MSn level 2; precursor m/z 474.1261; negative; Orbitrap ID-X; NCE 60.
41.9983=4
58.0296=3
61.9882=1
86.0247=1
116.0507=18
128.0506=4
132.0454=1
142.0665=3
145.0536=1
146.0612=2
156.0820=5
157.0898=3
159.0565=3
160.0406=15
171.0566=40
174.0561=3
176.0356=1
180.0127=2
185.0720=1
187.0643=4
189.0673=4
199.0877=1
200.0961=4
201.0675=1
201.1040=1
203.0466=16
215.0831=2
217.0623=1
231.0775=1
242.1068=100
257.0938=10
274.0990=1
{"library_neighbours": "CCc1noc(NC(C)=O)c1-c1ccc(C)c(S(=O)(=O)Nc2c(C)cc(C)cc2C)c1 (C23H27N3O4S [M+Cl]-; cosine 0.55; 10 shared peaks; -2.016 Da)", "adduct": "[M+Cl]-", "formula": "C23H25N3O4S", "fragments": "156.0820 C11H10N-, 116.0507 C8H6N-, 58.0296 C2H4NO-, 41.9983 CNO-", "diagnostic_ions": "41.9983 = cyanate", "groups": "amide, aniline nitrogen, sulfonamide, benzene ring", "name": "N-{3-ETHYL-4-[4-METHYL-3-(1,2,3,4-TETRAHYDROQUINOLINE-1-SULFONYL)PHENYL]-1,2-OXAZOL-5-YL}ACETAMIDE", "smiles": "CCc1noc(NC(C)=O)c1-c1ccc(C)c(S(=O)(=O)N2CCCc3ccccc32)c1"}
